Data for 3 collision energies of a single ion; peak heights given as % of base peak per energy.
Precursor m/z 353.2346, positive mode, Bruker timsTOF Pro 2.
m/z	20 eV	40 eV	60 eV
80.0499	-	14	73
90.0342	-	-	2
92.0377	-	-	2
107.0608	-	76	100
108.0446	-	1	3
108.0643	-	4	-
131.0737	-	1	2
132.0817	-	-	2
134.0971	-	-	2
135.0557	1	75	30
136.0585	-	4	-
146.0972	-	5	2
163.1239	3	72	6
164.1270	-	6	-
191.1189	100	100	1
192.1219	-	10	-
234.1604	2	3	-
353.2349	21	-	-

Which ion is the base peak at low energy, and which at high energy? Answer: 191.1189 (C11H15N2O+) and 107.0608 (C6H7N2+), respectively.
Which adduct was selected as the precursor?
[M+H]+
Main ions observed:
191.1189 C11H15N2O+, 163.1239 C10H15N2+, 135.0557 C7H7N2O+, 107.0608 C6H7N2+
Write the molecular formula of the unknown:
C21H28N4O
Suggested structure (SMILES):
CC(C)Cn1ncc(C(=O)N2CCN(C)c3ccccc3C2)c1C1CC1
